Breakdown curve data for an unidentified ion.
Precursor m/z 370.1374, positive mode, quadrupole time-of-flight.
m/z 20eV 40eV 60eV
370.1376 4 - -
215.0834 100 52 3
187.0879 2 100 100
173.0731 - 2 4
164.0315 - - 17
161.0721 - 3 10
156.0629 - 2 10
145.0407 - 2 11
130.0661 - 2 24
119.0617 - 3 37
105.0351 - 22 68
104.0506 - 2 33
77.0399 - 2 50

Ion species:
[M+H]+
MS2 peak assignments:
215.0834 C12H11N2O2+; 164.0315 C9H4F2N+; 156.0629 C8H8F2N+
What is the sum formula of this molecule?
C20H17F2N3O2
Write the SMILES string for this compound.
O=C(CCCc1nnc(-c2ccccc2)o1)N1CCc2c(F)cc(F)cc21
State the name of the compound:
1-(4,6-difluoro-2,3-dihydro-1H-indol-1-yl)-4-(5-phenyl-1,3,4-oxadiazol-2-yl)butan-1-one
